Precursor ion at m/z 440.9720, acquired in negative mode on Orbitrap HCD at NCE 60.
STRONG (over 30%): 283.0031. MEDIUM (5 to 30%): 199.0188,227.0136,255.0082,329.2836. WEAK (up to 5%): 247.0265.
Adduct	[M-H]-
Neutral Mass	441.9793
Candidate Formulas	C17H12Cl2N2O6S (-0.1 ppm), C25H8Cl2O4 (-1.6 ppm), C13H4F6N4O5S (-3.1 ppm), C9H16Cl2F3O10P (-4.0 ppm), C13H5ClF2N8O4S (-4.1 ppm); 168 CHNOPSFCl formulas within 5 ppm
Formula	C17H12Cl2N2O6S
Rdbe	12
Groups	ketone; urea; benzene ring; furan; aryl chloride
Smiles	N(C(N)=O)c1c(C(=O)c2ccc(Cl)cc2Cl)oc2cc(OS(C)(=O)=O)ccc12
Name	Lirimilast
